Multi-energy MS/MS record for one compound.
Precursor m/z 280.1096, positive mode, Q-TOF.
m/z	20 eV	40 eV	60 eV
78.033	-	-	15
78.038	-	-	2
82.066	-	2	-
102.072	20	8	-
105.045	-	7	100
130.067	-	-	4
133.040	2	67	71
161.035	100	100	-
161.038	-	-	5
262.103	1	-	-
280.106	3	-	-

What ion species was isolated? [M+H]+. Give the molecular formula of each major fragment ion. 161.035 C8H5N2O2+, 133.040 C7H5N2O+, 102.072 C5H9FN+, 78.033 C5H4N+. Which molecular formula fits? C13H14FN3O3. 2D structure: O=C(c1ccc2[nH]c(=O)[nH]c2c1)N1CC(F)CC1CO.
